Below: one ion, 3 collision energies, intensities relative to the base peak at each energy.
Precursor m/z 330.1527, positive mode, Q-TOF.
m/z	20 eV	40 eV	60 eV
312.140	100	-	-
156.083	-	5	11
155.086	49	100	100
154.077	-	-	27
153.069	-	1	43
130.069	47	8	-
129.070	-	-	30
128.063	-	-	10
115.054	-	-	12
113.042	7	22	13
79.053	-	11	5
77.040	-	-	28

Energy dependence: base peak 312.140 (C19H22NOS+) at low CE -> 155.086 (C12H11+) at high CE.
Adduct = [M+H]+
Fragments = 312.140 C19H22NOS+, 156.083 C8H14NS+, 155.086 C12H11+, 154.077 C12H10+, 153.069 C12H9+, 130.069 C6H12NS+, 129.070 C10H9+, 113.042 C6H9S+
Formula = C19H23NO2S
Smiles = c1c(C(C)C(=O)NCC2(O)CCSCC2)ccc2ccccc12
